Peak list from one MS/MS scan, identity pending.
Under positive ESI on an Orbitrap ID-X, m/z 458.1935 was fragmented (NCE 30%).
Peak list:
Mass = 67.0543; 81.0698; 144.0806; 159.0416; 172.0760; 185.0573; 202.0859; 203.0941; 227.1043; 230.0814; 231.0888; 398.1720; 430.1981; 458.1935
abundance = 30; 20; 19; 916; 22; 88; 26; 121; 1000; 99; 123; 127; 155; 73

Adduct [M+H]+ -> M = 458.1935 - 1.0073 = 457.1862 Da
92 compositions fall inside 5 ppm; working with C26H26F3NO3 (-0.6 ppm; RDBE 13).
Subformula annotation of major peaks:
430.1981 C25H27F3NO2+, loss of carbon monoxide (CO)
398.1720 C24H23F3NO+, loss of acetic acid (C2H4O2)
231.0888 C13H13NO3+, loss of C13H14F3
230.0814 C13H12NO3+, loss of C13H15F3
227.1043 C13H14F3+, loss of C13H13NO3
203.0941 C12H13NO2+, loss of C14H14F3O
159.0416 C8H6F3+, loss of C18H21NO3
Give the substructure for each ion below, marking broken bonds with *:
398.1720 *C1CCc2c1[nH]c1ccc(OCc3ccc(C4CCCC4)c(C(F)(F)F)c3)cc21
231.0888 *Oc1ccc2[nH]c3c(c2c1)CCC3CC(=O)O
230.0814 *Oc1ccc2[nH]c3c(c2c1)CCC3CC(=O)O
227.1043 *Cc1ccc(C2CCCC2)c(C(F)(F)F)c1
The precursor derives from Etrasimod (C26H26F3NO3), SMILES O=C(O)CC1CCc2c1[nH]c1ccc(OCc3ccc(C4CCCC4)c(C(F)(F)F)c3)cc21.
